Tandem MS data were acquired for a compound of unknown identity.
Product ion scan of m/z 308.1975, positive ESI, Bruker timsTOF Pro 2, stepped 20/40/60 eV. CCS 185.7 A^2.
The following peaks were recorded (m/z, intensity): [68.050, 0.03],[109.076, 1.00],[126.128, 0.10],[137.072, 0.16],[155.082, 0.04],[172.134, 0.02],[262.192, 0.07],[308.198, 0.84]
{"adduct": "[M+H]+", "fragments": "262.192 C15H24N3O+, 137.072 C7H9N2O+, 126.128 C8H16N+, 109.076 C6H9N2+, 68.050 C4H6N+", "formula": "C16H25N3O3", "smiles": "Cc1n[nH]c(C)c1CC(=O)NC(CC1CCCCC1)C(=O)O"}
